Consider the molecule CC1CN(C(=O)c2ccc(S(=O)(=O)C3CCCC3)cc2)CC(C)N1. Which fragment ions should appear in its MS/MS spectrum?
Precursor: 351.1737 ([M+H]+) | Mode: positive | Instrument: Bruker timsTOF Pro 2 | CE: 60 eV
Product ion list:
76.031:3 C6H4+,
93.034:19,
104.026:23 C7H4O+,
121.029:100,
161.084:12 C10H11NO+,
168.997:11 C7H5O3S+,
201.116:3 C13H15NO+
Ion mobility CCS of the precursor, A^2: 197.8
